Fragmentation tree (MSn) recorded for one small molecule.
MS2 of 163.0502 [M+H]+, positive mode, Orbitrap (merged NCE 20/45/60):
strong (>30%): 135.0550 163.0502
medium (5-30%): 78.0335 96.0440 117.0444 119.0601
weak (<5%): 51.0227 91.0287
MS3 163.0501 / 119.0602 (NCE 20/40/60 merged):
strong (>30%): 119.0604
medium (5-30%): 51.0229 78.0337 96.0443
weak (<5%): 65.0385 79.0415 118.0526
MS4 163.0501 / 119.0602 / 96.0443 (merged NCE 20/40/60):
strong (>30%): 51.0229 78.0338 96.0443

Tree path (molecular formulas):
C8H7N2O2+, minus CO2 gives C7H7N2+
FORMULA	C8H6N2O2
SMILES	O=C(O)c1ccc2nccn2c1
